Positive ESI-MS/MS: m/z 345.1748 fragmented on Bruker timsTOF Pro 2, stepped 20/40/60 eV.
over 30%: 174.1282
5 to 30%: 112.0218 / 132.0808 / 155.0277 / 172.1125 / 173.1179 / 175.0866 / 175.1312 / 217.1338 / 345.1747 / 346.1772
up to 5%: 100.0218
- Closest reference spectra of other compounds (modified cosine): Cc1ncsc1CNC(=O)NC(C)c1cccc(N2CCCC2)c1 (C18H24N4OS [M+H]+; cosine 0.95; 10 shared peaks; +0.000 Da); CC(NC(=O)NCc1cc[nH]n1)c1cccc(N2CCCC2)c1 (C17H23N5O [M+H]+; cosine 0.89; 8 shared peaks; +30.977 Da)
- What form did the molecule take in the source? [M+H]+
- What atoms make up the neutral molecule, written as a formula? C18H24N4OS
- Elemental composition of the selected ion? C18H25N4OS+
- Key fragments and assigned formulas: 217.1338 C13H17N2O+; 174.1282 C12H16N+; 172.1125 C12H14N+; 155.0277 C6H7N2OS+; 132.0808 C9H10N+
- Inferred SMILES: Cc1ncc(CNC(=O)NC(C)c2cccc(N3CCCC3)c2)s1
